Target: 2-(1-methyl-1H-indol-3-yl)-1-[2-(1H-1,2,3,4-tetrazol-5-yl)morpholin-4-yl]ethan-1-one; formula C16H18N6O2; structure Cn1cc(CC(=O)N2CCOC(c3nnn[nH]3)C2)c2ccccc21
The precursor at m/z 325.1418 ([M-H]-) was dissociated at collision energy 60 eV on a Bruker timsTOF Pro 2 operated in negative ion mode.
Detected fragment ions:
High (>30%): [154.0734 [C5H8N5O-], 155.0378]
Mid (5-30%): [116.0501 [C8H6N-], 126.0666 [C5H8N3O-], 127.0412 [C9H5N-], 128.0493 [C9H6N-], 142.0670 [C10H8N-], 166.0663, 167.0604 [C11H7N2-], 207.0937 [C14H11N2-]]
Low (<5%): [128.0551, 130.0648 [C9H8N-], 140.0494 [C10H6N-], 153.0573 [C11H7N-], 195.0932 [C13H11N2-], 198.0805, 208.0629, 209.0718 [C13H9N2O-], 221.0730 [C14H9N2O-], 223.0869 [C14H11N2O-]]
Collision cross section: 174.9
